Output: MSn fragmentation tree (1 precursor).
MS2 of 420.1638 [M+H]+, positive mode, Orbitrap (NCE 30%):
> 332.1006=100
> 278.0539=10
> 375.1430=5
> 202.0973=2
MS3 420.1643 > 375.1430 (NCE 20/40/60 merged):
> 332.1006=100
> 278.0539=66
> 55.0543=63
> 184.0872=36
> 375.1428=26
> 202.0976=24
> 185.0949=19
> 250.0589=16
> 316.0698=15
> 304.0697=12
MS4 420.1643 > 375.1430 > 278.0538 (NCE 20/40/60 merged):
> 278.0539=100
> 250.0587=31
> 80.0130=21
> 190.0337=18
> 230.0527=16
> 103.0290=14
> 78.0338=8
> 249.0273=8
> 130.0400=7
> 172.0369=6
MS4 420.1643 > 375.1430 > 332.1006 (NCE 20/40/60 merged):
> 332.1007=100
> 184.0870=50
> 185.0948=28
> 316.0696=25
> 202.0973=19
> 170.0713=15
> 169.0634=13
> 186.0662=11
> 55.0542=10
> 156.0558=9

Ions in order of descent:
C20H21F3N5O2+ -(CH3NO)-> C19H18F3N4O+ -(C6H11N)-> C13H7F3N3O+
C20H21F3N5O2+ -(CH3NO)-> C19H18F3N4O+ -(C2H5N)-> C17H13F3N3O+
{"formula": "C20H20F3N5O2", "smiles": "CC(NCc1nc2ccc(Oc3cc(F)c(F)c(F)c3)nc2n1C1CCC1)C(N)=O"}
